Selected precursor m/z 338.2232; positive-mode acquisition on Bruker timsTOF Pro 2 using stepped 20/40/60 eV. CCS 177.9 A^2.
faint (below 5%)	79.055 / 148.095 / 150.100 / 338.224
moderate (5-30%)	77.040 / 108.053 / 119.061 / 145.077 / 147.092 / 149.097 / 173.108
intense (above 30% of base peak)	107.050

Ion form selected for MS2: [M+H]+. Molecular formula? C21H27N3O. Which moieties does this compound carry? secondary amine; benzene ring; imidazole. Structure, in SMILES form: c1ccc2c(c1)nc(C(C)NCc1ccc(OC(C)C)cc1)n2CC.
